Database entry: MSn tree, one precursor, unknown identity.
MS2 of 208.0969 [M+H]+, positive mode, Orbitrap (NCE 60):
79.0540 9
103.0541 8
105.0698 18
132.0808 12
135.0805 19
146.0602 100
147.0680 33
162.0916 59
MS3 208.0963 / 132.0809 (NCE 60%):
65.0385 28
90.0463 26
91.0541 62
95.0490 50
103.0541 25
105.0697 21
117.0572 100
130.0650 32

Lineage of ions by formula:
C11H14NO3+, minus C2H4O3 gives C9H10N+
FORMULA: C11H13NO3
SMILES: COc1cccc2c1CCNC2C(=O)O
